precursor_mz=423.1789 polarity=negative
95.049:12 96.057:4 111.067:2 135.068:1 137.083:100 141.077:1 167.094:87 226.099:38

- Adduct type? [M+HCOO]-
- Molecular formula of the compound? C20H22N6O2
- Can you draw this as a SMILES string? O=C(NCc1ccc(-c2ccncc2)cc1)NCc1nnc2n1CCOCC2
- Instrument: Bruker timsTOF Pro 2
- Collision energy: 40 eV
- CCS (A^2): 202.9
